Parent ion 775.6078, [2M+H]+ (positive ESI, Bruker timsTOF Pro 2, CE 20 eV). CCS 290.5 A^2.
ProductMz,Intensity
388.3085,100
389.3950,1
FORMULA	C22H37N5O
RDBE	7
